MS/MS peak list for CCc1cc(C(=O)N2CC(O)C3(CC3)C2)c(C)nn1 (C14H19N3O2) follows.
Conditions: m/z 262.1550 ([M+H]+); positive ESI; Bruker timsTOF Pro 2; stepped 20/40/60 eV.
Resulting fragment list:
High (over 30%): 262.157 [C14H20N3O2+]
Mid (5 to 30%): 151.087 [C8H11N2O+], 123.092 [C7H11N2+], 122.084 [C7H10N2+], 121.077 [C7H9N2+], 93.045 [C5H5N2+], 107.061 [C6H7N2+], 108.069 [C6H8N2+], 149.071 [C8H9N2O+]
Low (up to 5%): 178.098 [C9H12N3O+], 94.053 [C5H6N2+], 96.045 [C5H6NO+]
CCS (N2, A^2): 165.2
